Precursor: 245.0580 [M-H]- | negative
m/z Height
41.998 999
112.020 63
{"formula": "C9H11FN2O5", "fragments": "41.998 CNO-", "diagnostic_ions": "41.998 = cyanate", "groups": "alcohol, pyrimidine, aryl fluoride", "smiles": "O=c1[nH]c(=O)n(C2CC(O)C(CO)O2)cc1F", "name": "floxuridine", "instrument": "Orbitrap ID-X", "collision_energy": "NCE 60"}
